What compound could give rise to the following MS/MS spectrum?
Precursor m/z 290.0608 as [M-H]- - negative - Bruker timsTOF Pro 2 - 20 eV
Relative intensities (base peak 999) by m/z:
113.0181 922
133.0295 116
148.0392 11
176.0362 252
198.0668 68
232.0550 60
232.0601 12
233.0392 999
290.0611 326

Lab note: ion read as [M-H]-, so M = 290.0608 + 1.0073 = 291.0681 Da.
At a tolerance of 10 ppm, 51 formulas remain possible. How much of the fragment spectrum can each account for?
C7H12F3N3O6 +0.9 ppm, 100%
C13H13N3O3S +1.1 ppm, 100%
C8H8F3N7O2 -3.7 ppm, 100%
C10H11F2N3O5 +4.8 ppm, 100%
C15H14ClNO3 +6.4 ppm, 100%
NOTE: C13H13N3O3S and C7H12F3N3O6 tie on coverage -> reporting C13H13N3O3S (+1.1 ppm, RDBE 9)
Fragment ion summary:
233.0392 C11H9N2O2S-, loss of C2H3NO
232.0550 C11H10N3OS-, loss of C2H2O2
176.0362 C9H6NO3-, loss of C4H6N2S
133.0295 C8H5O2-, loss of C5H7N3OS
113.0181 C4H5N2S-, loss of C9H7NO3
Substructures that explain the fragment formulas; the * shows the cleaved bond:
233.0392 *Oc1ccccc1C(=O)Nc1nc(C)cs1
176.0362 *C(=O)c1ccccc1OCC(N)=O
113.0181 *Nc1nc(C)cs1
The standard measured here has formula C13H13N3O3S and structure Cc1csc(NC(=O)c2ccccc2OCC(N)=O)n1.
